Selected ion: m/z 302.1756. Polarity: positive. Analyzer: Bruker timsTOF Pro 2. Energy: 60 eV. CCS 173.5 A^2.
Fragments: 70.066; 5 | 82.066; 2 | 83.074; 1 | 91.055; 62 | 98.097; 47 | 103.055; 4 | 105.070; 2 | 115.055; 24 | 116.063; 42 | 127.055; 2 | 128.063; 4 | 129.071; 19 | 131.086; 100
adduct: [M+H]+
neutral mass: 301.1678
precursor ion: C18H24NO3+
formula: C18H23NO3
rdbe: 8
smiles: CC1(C(=O)O)CCCN(C(=O)Cc2ccc3c(c2)CCC3)C1
